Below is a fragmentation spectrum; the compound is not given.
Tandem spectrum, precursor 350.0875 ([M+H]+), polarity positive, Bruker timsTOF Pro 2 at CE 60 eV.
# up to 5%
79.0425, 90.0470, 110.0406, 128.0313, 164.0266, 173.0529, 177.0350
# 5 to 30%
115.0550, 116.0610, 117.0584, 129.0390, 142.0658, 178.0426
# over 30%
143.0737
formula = C17H14ClF2N3O
groups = amide, benzene ring, pyridine, indole, aryl chloride
smiles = O=C(NCCc1c[nH]c2c(Cl)cccc12)C(F)(F)c1cccnc1
